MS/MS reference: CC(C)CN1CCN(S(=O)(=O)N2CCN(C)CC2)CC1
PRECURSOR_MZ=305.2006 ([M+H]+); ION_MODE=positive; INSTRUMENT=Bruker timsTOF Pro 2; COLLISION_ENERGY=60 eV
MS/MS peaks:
'70.065','229'; '72.081','221'; '82.052','42'; '83.060','141'; '84.069','99'; '85.076','113'; '96.081','25'; '97.076','371'; '98.085','293'; '98.097','55'; '99.092','999'
